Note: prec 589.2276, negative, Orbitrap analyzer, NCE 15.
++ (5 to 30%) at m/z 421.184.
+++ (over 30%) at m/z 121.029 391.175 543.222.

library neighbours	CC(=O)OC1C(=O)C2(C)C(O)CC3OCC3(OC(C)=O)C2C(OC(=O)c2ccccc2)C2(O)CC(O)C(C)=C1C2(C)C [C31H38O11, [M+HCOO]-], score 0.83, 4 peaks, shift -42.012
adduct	[M+HCOO]-
candidate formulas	C30H38Cl2F4 (+1.3 ppm), C28H34ClF5N2O (+2.6 ppm), C29H36O10 (-2.7 ppm), C28H34F2N4O3S (-4.7 ppm); 218 CHNOPSFCl formulas within 5 ppm
formula	C29H36O10
fragments	543.222 C29H35O10-; 391.175 C21H27O7-; 121.029 C7H5O2-
